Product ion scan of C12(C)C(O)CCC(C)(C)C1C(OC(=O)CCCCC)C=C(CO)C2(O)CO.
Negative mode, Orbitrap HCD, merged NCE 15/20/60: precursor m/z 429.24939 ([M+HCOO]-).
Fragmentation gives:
abundant:
115.07595 [C6H11O2-]
less abundant:
383.24144
low abundance:
44.99781 [CHO2-]
